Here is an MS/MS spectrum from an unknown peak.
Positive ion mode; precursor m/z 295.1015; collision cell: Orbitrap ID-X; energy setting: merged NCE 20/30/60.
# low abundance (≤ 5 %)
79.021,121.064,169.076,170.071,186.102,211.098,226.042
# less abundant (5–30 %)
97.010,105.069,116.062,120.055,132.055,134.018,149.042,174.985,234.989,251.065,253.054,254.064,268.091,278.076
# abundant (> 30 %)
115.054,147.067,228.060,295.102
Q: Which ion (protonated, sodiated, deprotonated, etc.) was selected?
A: [M+H-H2O]+
Q: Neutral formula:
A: C16H16N4OS
Q: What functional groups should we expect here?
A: alcohol, pyridine, thiophene, pyrimidine
Q: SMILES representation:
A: OC(CNc1ncnc2ncccc12)(c1cccs1)C1CC1
